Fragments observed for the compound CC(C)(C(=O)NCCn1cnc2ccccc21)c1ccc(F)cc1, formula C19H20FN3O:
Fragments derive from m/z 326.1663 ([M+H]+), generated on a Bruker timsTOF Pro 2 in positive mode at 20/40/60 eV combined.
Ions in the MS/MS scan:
- 72.045	12 [C3H6NO+]
- 109.046	29 [C7H6F+]
- 112.076	3 [C6H10NO+]
- 119.061	13
- 137.077	27 [C9H10F+]
- 193.091	3 [C11H12FNO+]
- 208.114	100 [C12H15FNO+]
- 326.167	24 [C19H21FN3O+]
CCS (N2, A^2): 172.7
